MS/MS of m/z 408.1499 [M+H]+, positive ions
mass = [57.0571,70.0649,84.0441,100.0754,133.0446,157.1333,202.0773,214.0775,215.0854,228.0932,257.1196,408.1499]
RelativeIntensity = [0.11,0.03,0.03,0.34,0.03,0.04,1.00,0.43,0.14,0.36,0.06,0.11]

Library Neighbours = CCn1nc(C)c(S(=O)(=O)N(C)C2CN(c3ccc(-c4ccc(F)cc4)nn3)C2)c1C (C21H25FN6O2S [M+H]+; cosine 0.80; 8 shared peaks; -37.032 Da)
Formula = C18H22FN5O3S
Precursor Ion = C18H23FN5O3S+
Smiles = CN(C1CN(c2ccc(-c3ccc(F)cc3)nn2)C1)S(=O)(=O)N1CCOCC1
Instrument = Orbitrap ID-X
Collision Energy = NCE 45%
